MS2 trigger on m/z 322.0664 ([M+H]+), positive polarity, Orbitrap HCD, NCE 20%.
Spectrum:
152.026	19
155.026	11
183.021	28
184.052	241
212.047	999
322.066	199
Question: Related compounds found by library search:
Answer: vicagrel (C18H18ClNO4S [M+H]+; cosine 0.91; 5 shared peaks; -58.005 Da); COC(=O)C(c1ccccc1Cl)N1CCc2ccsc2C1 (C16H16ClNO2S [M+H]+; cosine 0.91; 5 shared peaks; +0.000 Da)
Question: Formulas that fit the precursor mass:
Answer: C16H16ClNO2S (+0.3 ppm), C8H20ClN3O4S2 (+2.3 ppm), C10H11N9S2 (+3.9 ppm), C7H17Cl2N5O5 (-4.8 ppm); 36 CHNOPSFCl formulas within 5 ppm
Question: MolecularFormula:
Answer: C16H16ClNO2S
Question: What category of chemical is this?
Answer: Organic acids and derivatives > Carboxylic acids and derivatives > Amino acids, peptides, and analogues
Question: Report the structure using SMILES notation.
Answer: c12sccc1CN(C(C(=O)OC)c1ccccc1Cl)CC2
Question: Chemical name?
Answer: clopidogrel
